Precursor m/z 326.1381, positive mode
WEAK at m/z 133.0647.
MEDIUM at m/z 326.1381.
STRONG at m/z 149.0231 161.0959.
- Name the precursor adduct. [M+H]+
- Give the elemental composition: C19H19NO4
- Which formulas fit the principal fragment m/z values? 161.0959 C11H13O+, 149.0231 C8H5O3+
- Which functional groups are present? amide; benzene ring
- Best-matching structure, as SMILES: CC(Cc1ccc2c(c1)CCO2)NC(=O)c1ccc2c(c1)OCO2
- Instrument: Orbitrap ID-X
- Collision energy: NCE 20
